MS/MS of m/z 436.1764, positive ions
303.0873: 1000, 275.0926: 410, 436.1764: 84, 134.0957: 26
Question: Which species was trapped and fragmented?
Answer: [M+H]+
Question: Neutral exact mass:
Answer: 435.1695
Question: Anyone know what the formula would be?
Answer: C26H21N5O2
Question: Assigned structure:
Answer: C1CCN(C(=O)Cn2ncn3nc(-c4cccc5ccccc45)cc3c2=O)c2ccccc21
Question: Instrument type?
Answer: Orbitrap ID-X
Question: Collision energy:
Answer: NCE 15%
